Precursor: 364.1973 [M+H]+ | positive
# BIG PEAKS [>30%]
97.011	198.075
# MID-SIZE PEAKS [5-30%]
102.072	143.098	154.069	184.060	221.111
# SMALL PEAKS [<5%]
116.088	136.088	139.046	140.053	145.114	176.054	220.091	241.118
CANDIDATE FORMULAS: C13H29F3N3O3P (+0.4 ppm), C11H26N9O3P (+1.1 ppm), C18H26FN5S (+2.0 ppm), C16H30ClN3O4 (-6.8 ppm), C11H27F2N5O6 (-8.0 ppm); 37 CHNOPSFCl formulas within 10 ppm
FORMULA: C18H26FN5S
PRECURSOR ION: C18H27FN5S+
SMILES: CN(Cc1nnc(C2CC2)n1C)CC1CC(F)CN1Cc1cccs1
INSTRUMENT: Bruker timsTOF Pro 2
COLLISION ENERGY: 40 eV
CCS: 183.8
